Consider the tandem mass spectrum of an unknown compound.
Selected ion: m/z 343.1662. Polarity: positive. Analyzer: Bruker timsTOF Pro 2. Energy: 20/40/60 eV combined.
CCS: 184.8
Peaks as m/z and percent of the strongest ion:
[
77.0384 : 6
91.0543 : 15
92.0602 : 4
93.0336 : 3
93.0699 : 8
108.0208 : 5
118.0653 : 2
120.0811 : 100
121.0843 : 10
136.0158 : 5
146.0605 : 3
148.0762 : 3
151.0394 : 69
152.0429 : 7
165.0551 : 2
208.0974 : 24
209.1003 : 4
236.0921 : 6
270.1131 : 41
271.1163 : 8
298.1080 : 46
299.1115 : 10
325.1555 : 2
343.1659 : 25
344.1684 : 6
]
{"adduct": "[M+H]+", "neutral_mass": "342.1580", "precursor_ion": "C19H23N2O4+", "fragments": "298.1080 C17H16NO4+, 270.1131 C16H16NO3+, 208.0974 C11H14NO3+, 151.0394 C8H7O3+, 120.0811 C8H10N+, 93.0699 C7H9+, 91.0543 C7H7+, 77.0384 C6H5+", "neutral_losses": "C2H7N (dimethylamine or ethylamine) to 298.1080", "diagnostic_ions": "77.0384 = phenyl", "formula": "C19H22N2O4", "rdbe": "10", "groups": "amide, methoxy, benzene ring", "smiles": "COc1cccc(C(=O)N(C)C)c1OCC(=O)Nc1ccc(C)cc1"}
